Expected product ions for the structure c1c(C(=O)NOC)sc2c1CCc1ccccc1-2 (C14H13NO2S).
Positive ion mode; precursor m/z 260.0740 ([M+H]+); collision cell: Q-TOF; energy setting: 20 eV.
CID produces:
| m/z | rel. int. |
|---|---|
| 229.056 | 999 |
| 200.053 | 246 |
| 213.037 | 68 |
| 184.035 | 60 |
| 185.042 | 56 |
| 228.048 | 50 |
CCS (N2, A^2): 156.4
